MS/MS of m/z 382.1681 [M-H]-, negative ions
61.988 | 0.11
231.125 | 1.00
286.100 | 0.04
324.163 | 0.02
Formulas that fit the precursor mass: C20H22FN5O2 (-1.0 ppm), C15H23ClFN9 (+1.2 ppm), C12H24ClF2N9O (-1.7 ppm), C13H27F5N3O2P (-1.9 ppm), C17H28F3NO3S (+3.1 ppm); 32 CHNOPSFCl formulas within 5 ppm. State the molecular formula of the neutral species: C20H22FN5O2. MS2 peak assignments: 286.100 C15H13FN3O2-; 231.125 C12H15N4O-. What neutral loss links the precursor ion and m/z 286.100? C5H8N2. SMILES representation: CCCc1cc(=O)n(CC(=O)Nc2cccc(F)c2)c(-n2nc(C)cc2C)n1. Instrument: Orbitrap ID-X. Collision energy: NCE 30.
